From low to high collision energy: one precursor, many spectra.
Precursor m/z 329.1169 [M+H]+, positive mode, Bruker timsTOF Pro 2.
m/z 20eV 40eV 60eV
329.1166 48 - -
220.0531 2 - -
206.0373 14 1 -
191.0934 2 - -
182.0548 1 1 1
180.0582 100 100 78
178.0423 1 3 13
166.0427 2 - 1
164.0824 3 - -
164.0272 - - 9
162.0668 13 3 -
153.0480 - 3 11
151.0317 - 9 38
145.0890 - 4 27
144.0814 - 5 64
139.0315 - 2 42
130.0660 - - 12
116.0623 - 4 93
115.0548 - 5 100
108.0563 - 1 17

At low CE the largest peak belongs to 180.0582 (C10H11ClN+); by high CE, 115.0548 (C9H7+) is largest.
formula	C17H17ClN4O
smiles	Cn1cc(-c2cc(CN3CCc4c(Cl)cccc4C3)on2)cn1
